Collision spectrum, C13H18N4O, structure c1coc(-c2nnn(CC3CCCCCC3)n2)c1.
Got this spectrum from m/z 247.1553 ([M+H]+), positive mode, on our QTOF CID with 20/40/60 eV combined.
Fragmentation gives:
Strong: 137.0470. Medium: 94.0295, 111.1176, 247.1563. Weak: 69.0709.
